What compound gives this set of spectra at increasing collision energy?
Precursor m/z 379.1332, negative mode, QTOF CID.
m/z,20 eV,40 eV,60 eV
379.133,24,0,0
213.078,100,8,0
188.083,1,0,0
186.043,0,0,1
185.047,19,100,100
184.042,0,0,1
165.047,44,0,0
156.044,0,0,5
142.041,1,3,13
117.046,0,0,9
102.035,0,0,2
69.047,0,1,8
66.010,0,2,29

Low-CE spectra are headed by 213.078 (C11H9N4O-); high-CE spectra are headed by 185.047 (C9H5N4O-).
ADDUCT	[M-H]-
FORMULA	C19H17FN6O2
SMILES	CCn1c(=O)c2ccccc2n2c(CNc3ccc(C(N)=O)c(F)c3)nnc12
